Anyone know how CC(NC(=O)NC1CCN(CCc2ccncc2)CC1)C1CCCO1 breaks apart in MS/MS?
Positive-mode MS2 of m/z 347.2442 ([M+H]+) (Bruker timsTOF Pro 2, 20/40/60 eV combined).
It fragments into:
data = [(70.0655, 0.415, "C4H8N+"), (94.0652, 0.034, "C6H8N+"), (96.0813, 0.022, "C6H10N+"), (99.0809, 0.062, "C6H11O+"), (106.0656, 0.114, "C7H8N+"), (113.1077, 0.224, "C6H13N2+"), (116.1076, 0.054, "C6H14NO+"), (135.0917, 0.031, "C8H11N2+"), (139.0870, 0.137, "C7H11N2O+"), (189.1397, 0.043, "C12H17N2+"), (211.1444, 0.114, "C11H19N2O2+"), (232.1450, 0.320, "C13H18N3O+"), (254.1869, 1.000, "C13H24N3O2+"), (347.2446, 0.440, "C19H31N4O2+")]
